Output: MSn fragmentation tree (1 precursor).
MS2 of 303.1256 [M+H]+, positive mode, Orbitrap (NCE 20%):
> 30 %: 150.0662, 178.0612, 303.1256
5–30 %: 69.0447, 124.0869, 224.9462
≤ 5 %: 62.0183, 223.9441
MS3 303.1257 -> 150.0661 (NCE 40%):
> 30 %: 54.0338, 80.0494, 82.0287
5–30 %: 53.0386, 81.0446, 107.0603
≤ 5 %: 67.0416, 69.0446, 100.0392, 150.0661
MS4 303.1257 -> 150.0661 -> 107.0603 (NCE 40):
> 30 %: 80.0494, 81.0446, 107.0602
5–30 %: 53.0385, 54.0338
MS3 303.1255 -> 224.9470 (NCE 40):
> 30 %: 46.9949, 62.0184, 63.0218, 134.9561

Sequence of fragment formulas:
C15H16FN4O2+ -(C8H8FNO)-> C7H8N3O+ -(CHNO)-> C6H7N2+
Q: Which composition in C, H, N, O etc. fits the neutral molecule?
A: C15H15FN4O2
Q: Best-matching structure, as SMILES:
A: Cc1ccc(F)c(N2C(=O)NC(C)(Cn3cccn3)C2=O)c1
